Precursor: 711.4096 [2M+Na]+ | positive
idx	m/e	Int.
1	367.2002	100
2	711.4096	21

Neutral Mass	344.2100
Formula	C20H28N2O3
Fragments	367.2002 C20H28N2NaO3+
Instrument	Bruker timsTOF Pro 2
Collision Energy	20 eV
Ccs	287.4
